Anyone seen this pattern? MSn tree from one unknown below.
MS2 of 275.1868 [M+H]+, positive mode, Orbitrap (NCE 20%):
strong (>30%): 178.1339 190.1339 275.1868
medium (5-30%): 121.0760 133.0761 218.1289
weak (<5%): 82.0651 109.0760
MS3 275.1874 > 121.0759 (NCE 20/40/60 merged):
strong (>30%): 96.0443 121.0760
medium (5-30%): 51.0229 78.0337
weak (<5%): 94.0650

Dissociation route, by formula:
C15H23N4O+ -(C8H14N2O)-> C7H9N2+
1. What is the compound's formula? C15H22N4O
2. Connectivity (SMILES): CN1CCN(c2ncccc2CNC(=O)C2CC2)CC1
